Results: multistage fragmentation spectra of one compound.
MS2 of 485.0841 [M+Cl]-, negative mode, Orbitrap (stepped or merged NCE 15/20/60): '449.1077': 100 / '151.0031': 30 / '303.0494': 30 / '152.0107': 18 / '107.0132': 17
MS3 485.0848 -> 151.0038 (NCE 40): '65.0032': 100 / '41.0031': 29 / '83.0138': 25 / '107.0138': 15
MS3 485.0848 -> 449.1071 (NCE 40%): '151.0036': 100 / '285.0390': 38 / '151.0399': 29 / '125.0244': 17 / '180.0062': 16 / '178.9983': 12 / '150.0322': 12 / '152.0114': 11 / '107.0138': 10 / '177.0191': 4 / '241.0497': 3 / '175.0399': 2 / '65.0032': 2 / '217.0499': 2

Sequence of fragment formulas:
C21H22ClO11- -(C14H19ClO7)-> C7H3O4-
C21H22ClO11- -(ClH)-> C21H21O11-
Based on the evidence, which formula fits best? C21H22O11. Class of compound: Flavonoids / Flavonoid glycosides. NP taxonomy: Shikimates and Phenylpropanoids / Flavonoids. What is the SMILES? CC1OC(OC2C(=O)c3c(O)cc(O)cc3OC2c2ccc(O)c(O)c2)C(O)C(O)C1O. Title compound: Astilbin. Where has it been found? Smilax glabra, Vitis vinifera, Hypericum perforatum and 19 more.
